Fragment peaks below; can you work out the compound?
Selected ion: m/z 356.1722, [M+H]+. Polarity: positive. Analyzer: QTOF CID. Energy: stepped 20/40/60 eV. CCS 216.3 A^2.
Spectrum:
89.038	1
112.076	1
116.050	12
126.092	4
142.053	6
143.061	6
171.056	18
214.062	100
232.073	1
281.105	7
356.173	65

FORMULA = C18H21N5O3
SMILES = C1C2OCCN(C)C2CN1C(=O)c1cc(C(N)=O)n(-c2ccccc2)n1
